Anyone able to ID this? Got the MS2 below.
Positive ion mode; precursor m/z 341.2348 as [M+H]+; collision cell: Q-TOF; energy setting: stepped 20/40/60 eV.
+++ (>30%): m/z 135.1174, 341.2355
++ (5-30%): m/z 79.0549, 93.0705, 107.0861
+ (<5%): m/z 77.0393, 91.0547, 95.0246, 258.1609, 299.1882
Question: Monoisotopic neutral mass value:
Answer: 340.2263
Question: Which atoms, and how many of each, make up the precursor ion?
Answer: C20H29N4O+
Question: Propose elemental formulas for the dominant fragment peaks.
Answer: 135.1174 C10H15+; 107.0861 C8H11+; 93.0705 C7H9+; 79.0549 C6H7+
Question: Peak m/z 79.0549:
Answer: C6H7+
Question: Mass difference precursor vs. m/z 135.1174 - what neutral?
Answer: C10H14N4O
Question: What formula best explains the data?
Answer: C20H28N4O
Question: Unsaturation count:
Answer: 9
Question: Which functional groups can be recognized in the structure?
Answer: amide; nitrile; pyrazole
Question: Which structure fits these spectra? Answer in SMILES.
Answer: CC(C)n1nccc1C(=O)N(CCC#N)C12CC3CC(CC(C3)C1)C2
